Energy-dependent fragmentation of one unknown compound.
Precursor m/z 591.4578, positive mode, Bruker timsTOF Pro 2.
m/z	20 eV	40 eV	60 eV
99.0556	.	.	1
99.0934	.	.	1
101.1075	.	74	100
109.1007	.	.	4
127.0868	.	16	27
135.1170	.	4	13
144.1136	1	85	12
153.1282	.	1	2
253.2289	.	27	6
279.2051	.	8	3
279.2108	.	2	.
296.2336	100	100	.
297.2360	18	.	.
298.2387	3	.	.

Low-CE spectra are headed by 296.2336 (C16H30N3O2+); high-CE spectra are headed by 101.1075 (C5H13N2+).
Adduct: [2M+H]+
Fragments: 296.2336 C16H30N3O2+; 253.2289 C15H29N2O+; 144.1136 C6H14N3O+; 135.1170 C10H15+; 127.0868 C6H11N2O+; 101.1075 C5H13N2+
Formula: C16H29N3O2
Smiles: C1CCCC(C(C)CC(=O)N2CCCN(C(N)=O)CC2)C1
